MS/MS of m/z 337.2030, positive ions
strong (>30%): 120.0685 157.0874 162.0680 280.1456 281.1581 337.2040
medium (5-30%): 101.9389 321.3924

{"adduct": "[M+H]+", "formula": "C20H24N4O", "smiles": "Cc1cccc2c1N(C(=O)c1ccnc(N3CCN(C)CC3)c1)CC2", "name": "7-methyl-1-[2-(4-methylpiperazin-1-yl)pyridine-4-carbonyl]-2,3-dihydro-1H-indole", "instrument": "Bruker timsTOF Pro 2", "collision_energy": "20/40/60 eV combined", "ccs": "185.8"}
